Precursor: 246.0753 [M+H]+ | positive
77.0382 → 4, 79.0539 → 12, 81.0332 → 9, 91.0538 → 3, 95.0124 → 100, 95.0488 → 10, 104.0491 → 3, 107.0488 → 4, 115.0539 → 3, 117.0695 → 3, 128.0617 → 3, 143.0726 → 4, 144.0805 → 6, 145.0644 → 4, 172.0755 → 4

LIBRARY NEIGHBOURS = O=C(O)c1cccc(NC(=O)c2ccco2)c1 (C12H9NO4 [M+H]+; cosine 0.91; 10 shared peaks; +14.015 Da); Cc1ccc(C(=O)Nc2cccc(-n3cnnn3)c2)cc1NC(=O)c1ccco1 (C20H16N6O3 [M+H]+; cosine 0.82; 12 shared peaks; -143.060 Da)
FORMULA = C13H11NO4
PRECURSOR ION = C13H12NO4+
DIAGNOSTIC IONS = 77.0382 = phenyl
SMILES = Cc1ccc(C(=O)O)cc1NC(=O)c1ccco1
INSTRUMENT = Orbitrap ID-X
COLLISION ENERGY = NCE 60
